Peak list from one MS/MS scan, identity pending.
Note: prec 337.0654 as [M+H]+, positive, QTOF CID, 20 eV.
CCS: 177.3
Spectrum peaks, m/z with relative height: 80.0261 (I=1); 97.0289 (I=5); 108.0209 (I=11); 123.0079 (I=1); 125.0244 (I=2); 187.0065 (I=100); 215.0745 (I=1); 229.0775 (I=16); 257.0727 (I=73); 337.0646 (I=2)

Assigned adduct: [M+H]+. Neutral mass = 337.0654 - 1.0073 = 336.0581 Da.
Mass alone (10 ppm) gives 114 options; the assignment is C15H13FN2O4S, error +0.3 ppm, RDBE 10.
Sub-formulas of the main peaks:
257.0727 C14H10FN2O2+, loss of CH4O2S
229.0775 C13H10FN2O+, loss of C2H4O3S
Result: 3-(3-fluoro-4-methylphenyl)-5-[5-(methanesulfonylmethyl)furan-2-yl]-1,2,4-oxadiazole | C15H13FN2O4S | S(C)(=O)(=O)Cc1ccc(-c2nc(-c3ccc(C)c(F)c3)no2)o1
